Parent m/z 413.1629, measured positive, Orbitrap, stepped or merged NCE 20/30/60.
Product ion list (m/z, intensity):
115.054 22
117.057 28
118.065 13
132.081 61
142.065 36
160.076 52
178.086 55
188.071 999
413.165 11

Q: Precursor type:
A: [M+H]+
Q: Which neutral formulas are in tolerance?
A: C23H25ClN2O3 (+0.6 ppm), C13H25F5N4O3S (-2.7 ppm), C14H24N10OS2 (-4.8 ppm); 79 CHNOPSFCl formulas within 5 ppm
Q: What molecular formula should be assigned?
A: C23H25ClN2O3
Q: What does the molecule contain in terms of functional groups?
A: amide; lactam; benzene ring; aryl chloride
Q: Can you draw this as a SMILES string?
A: CN1C(=O)CCc2cc(C(=O)NCC3(c4ccc(Cl)cc4)CCOCC3)ccc21
